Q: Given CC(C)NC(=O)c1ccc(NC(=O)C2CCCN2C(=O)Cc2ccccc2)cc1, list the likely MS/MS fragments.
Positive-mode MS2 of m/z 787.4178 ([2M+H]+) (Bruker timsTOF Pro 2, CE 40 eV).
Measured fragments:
strong (>30%): 188.1076 [C12H14NO+] 216.1026 [C13H14NO2+]
medium (5-30%): 70.0661 [C4H8N+] 335.1400 [C20H19N2O3+] 394.2134 [C23H28N3O3+]
weak (<5%): 179.1190 [C10H15N2O+]
CCS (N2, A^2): 284.3
